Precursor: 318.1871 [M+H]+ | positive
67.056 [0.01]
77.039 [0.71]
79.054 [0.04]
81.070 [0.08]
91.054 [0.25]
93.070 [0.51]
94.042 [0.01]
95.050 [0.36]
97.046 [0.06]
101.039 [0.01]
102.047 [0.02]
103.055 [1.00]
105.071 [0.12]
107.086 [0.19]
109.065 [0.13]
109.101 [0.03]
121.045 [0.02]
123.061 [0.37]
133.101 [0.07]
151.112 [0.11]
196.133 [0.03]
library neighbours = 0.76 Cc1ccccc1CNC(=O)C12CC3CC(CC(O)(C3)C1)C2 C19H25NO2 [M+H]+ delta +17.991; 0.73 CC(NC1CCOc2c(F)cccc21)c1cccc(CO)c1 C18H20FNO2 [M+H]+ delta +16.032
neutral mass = 317.1791
formula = C19H24FNO2
smiles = O=C(NCCc1cccc(F)c1)C12CC3CC(CC(O)(C3)C1)C2
name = N-[2-(3-fluorophenyl)ethyl]-3-hydroxyadamantane-1-carboxamide
instrument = Bruker timsTOF Pro 2
collision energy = 60 eV
ccs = 174.6
